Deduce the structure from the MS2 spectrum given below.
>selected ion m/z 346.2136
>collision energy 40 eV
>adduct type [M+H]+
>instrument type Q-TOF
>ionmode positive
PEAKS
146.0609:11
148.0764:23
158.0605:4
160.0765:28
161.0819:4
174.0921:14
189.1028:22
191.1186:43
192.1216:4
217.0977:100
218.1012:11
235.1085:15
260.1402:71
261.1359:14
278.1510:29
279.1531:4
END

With [M+H]+ as the ion type, we get M = 346.2136 - 1.0073 = 345.2063.
Exam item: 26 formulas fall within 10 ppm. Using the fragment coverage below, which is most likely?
C10H29FN7O3P +2.8 ppm, 78%
C19H27N3O3 +3.1 ppm, 91%
C9H25F2N9O3 +4.3 ppm, 83%
The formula C19H27N3O3 best accounts for the observed fragments, at +3.1 ppm and RDBE 8.
Product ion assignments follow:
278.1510 C14H20N3O3+, loss of C5H8
260.1402 C14H18N3O2+, loss of C5H10O
217.0977 C12H13N2O2+, loss of C7H15NO
191.1186 C11H15N2O+, loss of C8H13NO2
189.1028 C11H13N2O+, loss of C8H15NO2
174.0921 C11H12NO+, loss of C8H16N2O2
160.0765 C10H10NO+, loss of C9H18N2O2
148.0764 C9H10NO+, loss of C10H18N2O2
146.0609 C9H8NO+, loss of C10H20N2O2
Bond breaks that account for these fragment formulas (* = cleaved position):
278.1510 *OCCNC(=O)N1CC2CC(C1)c1cccc(=O)n1C2
260.1402 *CCNC(=O)N1CC2CC(C1)c1cccc(=O)n1C2
217.0977 *C(=O)N1CC2CC(C1)c1cccc(=O)n1C2
191.1186 *N1CC2CC(C1)c1cccc(=O)n1C2
ID: n12c(cccc1=O)C1CC(CN(C(=O)NCCOC3CCCC3)C1)C2  FORMULA: C19H27N3O3
No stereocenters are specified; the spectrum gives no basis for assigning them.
